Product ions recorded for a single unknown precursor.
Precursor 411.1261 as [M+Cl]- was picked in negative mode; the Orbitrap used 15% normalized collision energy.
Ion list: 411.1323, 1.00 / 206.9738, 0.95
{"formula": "C18H24N4O3S", "smiles": "Cn1cc(CCCNC(=O)c2cccc(S(=O)(=O)N3CCCC3)c2)cn1"}
